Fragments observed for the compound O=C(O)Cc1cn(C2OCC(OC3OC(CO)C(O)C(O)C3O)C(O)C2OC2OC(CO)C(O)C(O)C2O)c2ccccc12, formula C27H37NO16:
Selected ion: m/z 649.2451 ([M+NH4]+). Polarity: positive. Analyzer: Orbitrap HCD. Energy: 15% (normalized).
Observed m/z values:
(308.113; 100) / (176.071; 89) / (218.081; 83) / (470.166; 47) / (290.103; 39) /
(295.103; 17) / (272.092; 12) / (115.039; 5)
